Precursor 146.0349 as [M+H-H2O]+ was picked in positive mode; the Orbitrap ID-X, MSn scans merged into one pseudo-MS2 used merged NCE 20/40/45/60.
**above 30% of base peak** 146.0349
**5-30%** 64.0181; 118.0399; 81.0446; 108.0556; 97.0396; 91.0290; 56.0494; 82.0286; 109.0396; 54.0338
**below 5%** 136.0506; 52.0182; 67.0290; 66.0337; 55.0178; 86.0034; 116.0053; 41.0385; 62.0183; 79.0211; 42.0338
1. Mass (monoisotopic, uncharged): 163.0382
2. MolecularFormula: C7H5N3O2
3. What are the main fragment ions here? 118.0399 C6H4N3+
4. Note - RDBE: 7
5. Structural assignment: O=C(O)c1cnn2cccnc12
